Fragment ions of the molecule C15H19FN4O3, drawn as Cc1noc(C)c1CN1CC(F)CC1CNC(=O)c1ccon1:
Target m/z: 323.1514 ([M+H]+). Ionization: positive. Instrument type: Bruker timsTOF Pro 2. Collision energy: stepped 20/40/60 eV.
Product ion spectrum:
mz = [110.060,214.099,68.050,323.152,102.072,197.072,226.099,82.065]
intensity = [100,56,42,23,9,7,3,3]
Ion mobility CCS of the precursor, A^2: 169.9
